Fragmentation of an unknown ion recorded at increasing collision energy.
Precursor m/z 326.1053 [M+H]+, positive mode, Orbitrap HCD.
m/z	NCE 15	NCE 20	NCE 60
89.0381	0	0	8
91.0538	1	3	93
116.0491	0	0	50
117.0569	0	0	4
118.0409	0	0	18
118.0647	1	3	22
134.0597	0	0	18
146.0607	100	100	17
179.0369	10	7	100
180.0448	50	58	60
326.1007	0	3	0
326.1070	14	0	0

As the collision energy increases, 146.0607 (C9H8NO+) gives way to 179.0369 (C9H8ClN2+) as the dominant ion.
fragments	179.0369 C9H8ClN2+, 146.0607 C9H8NO+, 134.0597 C8H8NO+, 118.0647 C8H8N+, 116.0491 C8H6N+, 91.0538 C7H7+
formula	C18H16ClN3O
smiles	COc1ccccc1C(C#N)N1CCC(c2ccc(Cl)cc2)=N1
